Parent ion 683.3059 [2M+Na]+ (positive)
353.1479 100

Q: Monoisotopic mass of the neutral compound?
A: 330.1580
Q: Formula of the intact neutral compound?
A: C18H22N2O4
Q: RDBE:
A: 9
Q: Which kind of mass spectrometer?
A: Bruker timsTOF Pro 2
Q: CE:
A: 20 eV
Q: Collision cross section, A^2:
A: 270.3
